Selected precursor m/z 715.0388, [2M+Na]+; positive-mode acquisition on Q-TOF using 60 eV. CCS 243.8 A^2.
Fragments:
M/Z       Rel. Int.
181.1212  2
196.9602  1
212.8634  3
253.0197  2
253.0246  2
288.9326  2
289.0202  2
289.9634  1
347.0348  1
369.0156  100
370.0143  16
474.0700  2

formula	C16H11FN2O2S2
precursor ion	C32H22F2N4NaO4S4+
